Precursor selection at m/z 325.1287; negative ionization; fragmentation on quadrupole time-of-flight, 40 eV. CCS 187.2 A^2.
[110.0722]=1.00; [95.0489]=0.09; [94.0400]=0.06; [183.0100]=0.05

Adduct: [M-H]-
Formula: C15H17F3N4O
Precursor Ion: C15H16F3N4O-
Fragments: 110.0722 C5H8N3-, 94.0400 C4H4N3-
Groups: amide; benzene ring; trifluoromethyl
Smiles: c1(C(C)C)nncn1CCNC(=O)c1ccc(C(F)(F)F)cc1
